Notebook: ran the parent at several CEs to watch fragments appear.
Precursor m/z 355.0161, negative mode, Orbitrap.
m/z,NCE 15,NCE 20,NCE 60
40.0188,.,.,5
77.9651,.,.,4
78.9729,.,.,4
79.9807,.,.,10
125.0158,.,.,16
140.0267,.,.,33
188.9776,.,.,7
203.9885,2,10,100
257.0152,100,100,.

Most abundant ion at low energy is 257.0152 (C10H10ClN2O2S-); at high energy it is 203.9885 (C7H7ClNO2S-).
Question: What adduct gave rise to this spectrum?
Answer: [M-H]-
Question: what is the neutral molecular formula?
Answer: C14H13ClN2O5S
Question: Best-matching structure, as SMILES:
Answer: Cc1cc(Cl)ccc1S(=O)(=O)N1CCc2onc(C(=O)O)c2C1
